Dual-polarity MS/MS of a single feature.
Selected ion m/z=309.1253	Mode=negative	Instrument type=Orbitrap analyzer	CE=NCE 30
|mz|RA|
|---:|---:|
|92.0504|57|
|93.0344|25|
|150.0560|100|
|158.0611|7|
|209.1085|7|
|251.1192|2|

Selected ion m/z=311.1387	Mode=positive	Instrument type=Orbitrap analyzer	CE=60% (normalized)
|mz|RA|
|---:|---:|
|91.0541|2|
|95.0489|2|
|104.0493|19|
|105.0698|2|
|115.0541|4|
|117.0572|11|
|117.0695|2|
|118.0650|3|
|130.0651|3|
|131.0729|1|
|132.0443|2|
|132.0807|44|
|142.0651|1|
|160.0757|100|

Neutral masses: 310.1326 from 309.1253 as [M-H]-, 310.1314 from 311.1387 as [M+H]+.
- So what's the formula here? C18H18N2O3
- What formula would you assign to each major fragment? from the [M-H]- precursor, 158.0611 C10H8NO-, 150.0560 C8H8NO2-, 93.0344 C6H5O-, 92.0504 C6H6N-
- Identify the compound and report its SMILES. O=C(COc1ccccc1)NC1CC(=O)N(c2ccccc2)C1
- What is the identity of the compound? N-(5-oxo-1-phenylpyrrolidin-3-yl)-2-phenoxyacetamide
